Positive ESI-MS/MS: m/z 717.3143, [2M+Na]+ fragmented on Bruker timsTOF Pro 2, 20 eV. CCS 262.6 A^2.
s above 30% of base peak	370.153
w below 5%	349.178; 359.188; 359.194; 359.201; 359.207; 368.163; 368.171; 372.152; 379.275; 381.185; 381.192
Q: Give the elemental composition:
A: C21H21N3O2
Q: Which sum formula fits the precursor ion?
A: C42H42N6NaO4+
